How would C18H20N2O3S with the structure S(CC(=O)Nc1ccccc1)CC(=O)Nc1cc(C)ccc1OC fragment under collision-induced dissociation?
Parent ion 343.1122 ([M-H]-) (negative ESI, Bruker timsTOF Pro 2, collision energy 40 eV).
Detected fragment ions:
big peaks [above 30% of base peak]: 92.0510, 121.0530, 131.0372, 136.0225, 164.0179
mid-size peaks [5-30%]: 146.0609, 148.0400, 159.0322, 160.0398, 165.0244, 174.0556, 175.0638
CCS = 182.1
